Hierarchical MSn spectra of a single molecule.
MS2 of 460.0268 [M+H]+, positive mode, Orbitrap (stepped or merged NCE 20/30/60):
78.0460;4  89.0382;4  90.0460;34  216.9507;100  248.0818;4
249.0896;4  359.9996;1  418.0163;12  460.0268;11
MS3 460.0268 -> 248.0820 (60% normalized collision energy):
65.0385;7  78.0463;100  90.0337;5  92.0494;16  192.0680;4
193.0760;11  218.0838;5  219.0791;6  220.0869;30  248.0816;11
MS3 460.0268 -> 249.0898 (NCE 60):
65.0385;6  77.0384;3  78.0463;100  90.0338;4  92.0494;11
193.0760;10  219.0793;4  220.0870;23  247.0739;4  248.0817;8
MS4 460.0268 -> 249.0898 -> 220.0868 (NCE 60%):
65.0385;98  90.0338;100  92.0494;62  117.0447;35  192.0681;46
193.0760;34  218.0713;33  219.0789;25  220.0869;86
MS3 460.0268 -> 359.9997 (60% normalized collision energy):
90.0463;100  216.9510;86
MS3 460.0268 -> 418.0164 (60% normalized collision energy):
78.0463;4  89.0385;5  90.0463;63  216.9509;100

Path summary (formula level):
C18H15IN5O2+ -(C2H2O)-> C16H13IN5O+
1. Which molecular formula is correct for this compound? C18H14IN5O2
2. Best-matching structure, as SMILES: n1(Cc2cccc(I)c2)c(-c2nonc2NC(C)=O)nc2ccccc21
